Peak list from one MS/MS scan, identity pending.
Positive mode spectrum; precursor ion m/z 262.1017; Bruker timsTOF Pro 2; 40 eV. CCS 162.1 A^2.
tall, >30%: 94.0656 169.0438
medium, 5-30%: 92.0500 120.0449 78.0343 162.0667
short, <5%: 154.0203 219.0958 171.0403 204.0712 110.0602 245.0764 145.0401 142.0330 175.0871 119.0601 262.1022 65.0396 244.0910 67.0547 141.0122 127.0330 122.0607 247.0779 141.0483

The [M+H]+ assignment implies a neutral mass of 262.1017 - 1.0073 = 261.0944 Da.
The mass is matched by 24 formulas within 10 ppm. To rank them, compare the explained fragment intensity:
C13H15N3OS +3.2 ppm, 99%
C11H20NO2PS -3.1 ppm, 96%
C11H17FNO3P +5.4 ppm, 96%
C10H16FN3O2S -1.2 ppm, 95%
C14H16NO2P +9.8 ppm, 95%
Top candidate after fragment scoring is C13H15N3OS at +3.2 ppm with RDBE 8.
Here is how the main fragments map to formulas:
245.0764 C13H13N2OS+, loss of ammonia (H3N)
169.0438 C7H9N2OS+, loss of C6H7N
154.0203 C6H6N2OS+, loss of C7H10N
120.0449 C7H6NO+, loss of C6H10N2S
94.0656 C6H8N+, loss of C7H8N2OS
92.0500 C6H6N+, loss of C7H10N2OS
78.0343 C5H4N+, loss of C8H12N2OS
Which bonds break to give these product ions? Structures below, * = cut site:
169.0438 *C(=O)Nc1nc(CC)c(C)s1
120.0449 *C(=O)c1ccc(C)nc1
94.0656 *c1ccc(C)nc1
92.0500 *c1ccc(C)nc1
Everything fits N-(4-ethyl-5-methyl-1,3-thiazol-2-yl)-6-methylpyridine-3-carboxamide, C13H15N3OS, SMILES CCc1nc(NC(=O)c2ccc(C)nc2)sc1C.
